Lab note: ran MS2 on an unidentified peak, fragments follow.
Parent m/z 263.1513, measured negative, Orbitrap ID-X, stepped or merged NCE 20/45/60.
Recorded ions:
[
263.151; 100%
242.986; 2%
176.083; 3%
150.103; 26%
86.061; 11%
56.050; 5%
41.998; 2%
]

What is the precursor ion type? [M-H]-
Enter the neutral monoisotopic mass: 264.1586
Report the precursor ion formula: C13H19N4O2-
What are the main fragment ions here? 176.083 C9H10N3O-; 150.103 C8H12N3-; 86.061 C4H8NO-; 56.050 C3H6N-
Label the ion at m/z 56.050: C3H6N-
NEUTRAL_LOSSES: C4H9NO (morpholine) to 176.083
Class-specific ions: 41.998 = cyanate
Give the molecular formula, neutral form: C13H20N4O2
Degree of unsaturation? 6
Anyone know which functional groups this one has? urea, morpholine, pyrimidine
Report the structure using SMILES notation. C1COCCN1C(=O)Nc1cnc(C(C)(C)C)nc1
